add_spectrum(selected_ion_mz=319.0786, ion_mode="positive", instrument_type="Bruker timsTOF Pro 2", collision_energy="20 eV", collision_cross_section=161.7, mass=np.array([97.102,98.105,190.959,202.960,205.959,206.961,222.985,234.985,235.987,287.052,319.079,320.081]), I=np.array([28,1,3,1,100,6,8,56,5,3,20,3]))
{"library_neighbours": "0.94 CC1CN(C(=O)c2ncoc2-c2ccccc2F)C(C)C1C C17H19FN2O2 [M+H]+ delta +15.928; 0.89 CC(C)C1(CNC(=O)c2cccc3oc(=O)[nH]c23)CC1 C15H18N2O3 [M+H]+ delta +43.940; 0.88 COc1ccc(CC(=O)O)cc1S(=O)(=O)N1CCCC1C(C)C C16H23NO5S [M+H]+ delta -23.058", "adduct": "[M+H]+", "neutral_mass": "318.0708", "formula": "C12H18N2O4S2", "fragments": "287.052 C11H15N2O3S2+, 234.985 C6H7N2O4S2+, 222.985 C5H7N2O4S2+, 205.959 C5H4NO4S2+, 97.102 C7H13+", "smiles": "CCC1C(C)CCN1S(=O)(=O)c1csnc1C(=O)OC", "name": "methyl 4-[(2-ethyl-3-methylpyrrolidin-1-yl)sulfonyl]-1,2-thiazole-3-carboxylate"}
